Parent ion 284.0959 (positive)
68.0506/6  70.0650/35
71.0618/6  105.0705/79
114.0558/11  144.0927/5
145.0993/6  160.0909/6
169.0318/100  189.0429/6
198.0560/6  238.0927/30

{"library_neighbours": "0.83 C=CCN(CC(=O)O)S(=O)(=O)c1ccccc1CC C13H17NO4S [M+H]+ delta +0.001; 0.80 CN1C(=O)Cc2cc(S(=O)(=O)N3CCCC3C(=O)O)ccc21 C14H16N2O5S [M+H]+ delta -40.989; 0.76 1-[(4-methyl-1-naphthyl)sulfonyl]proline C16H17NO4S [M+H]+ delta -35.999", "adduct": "[M+H]+", "formula": "C13H17NO4S", "neutral_losses": "CH2O2 (formic acid (or H2O + CO)) to 238.0927", "groups": "carboxylic acid; sulfonamide; benzene ring", "smiles": "C=CCN(CC(=O)O)S(=O)(=O)c1ccc(C)c(C)c1", "name": "2-[N-(prop-2-en-1-yl)-3,4-dimethylbenzenesulfonamido]acetic acid", "instrument": "Bruker timsTOF Pro 2", "collision_energy": "20 eV", "ccs": "157.9"}
